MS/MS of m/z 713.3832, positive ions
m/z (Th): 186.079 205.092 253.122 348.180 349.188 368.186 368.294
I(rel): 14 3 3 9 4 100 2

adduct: [2M+Na]+
formula: C18H24FN5O
fragments: 368.186 C18H24FN5NaO+
smiles: Cn1nccc1CN1CC(F)CC1CNC(=O)c1cc[nH]c1C1CC1
instrument: Bruker timsTOF Pro 2
collision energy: 60 eV
ccs: 255.5
